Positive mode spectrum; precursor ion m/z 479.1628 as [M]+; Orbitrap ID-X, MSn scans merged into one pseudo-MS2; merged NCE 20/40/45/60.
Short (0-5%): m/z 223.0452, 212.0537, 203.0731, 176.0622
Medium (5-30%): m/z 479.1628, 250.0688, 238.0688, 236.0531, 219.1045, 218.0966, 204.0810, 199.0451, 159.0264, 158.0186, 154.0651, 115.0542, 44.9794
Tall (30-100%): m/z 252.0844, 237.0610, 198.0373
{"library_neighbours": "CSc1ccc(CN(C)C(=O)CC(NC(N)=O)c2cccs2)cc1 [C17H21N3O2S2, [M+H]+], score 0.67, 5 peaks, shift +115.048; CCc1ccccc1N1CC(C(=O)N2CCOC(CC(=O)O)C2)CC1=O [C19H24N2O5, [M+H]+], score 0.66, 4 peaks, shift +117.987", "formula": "C30H27N2S2+", "class": "Organoheterocyclic compounds / Naphthothiazoles", "groups": "aniline nitrogen, thioether, benzene ring, thiazole", "smiles": "CCN1C(=CC(C)=Cc2sc3ccc4ccccc4c3[n+]2CC)Sc2ccc3ccccc3c21"}
